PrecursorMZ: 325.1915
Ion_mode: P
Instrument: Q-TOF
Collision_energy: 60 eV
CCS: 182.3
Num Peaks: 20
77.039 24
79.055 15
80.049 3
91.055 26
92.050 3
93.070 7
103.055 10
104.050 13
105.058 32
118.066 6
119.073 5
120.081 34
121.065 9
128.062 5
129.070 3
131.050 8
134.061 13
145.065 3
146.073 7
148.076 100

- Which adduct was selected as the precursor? [M+H]+
- Identify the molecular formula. C20H24N2O2
- Annotation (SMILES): COc1ccc(C2CCCN2C(=O)c2ccc(N(C)C)cc2)cc1
